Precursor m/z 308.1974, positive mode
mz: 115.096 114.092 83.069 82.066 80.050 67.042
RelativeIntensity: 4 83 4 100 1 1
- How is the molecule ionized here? [M+H]+
- Which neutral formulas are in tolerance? C9H25N9OS (-0.5 ppm), C16H25N3O3 (+1.7 ppm), C15H30ClNO3 (-4.2 ppm), C9H22FN9O2 (+6.8 ppm), C13H29N3O3S (-9.2 ppm); 14 CHNOPSFCl formulas within 10 ppm
- Candidate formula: C16H25N3O3
- Name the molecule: (2S,4S)-4-methoxy-N-(2-methoxyethyl)-1-methyl-N-[(pyridin-3-yl)methyl]pyrrolidine-2-carboxamide
- Translate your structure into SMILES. COCCN(Cc1cccnc1)C(=O)C1CC(OC)CN1C
- Instrument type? Bruker timsTOF Pro 2
- Collision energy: 40 eV
- Collision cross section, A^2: 170.5
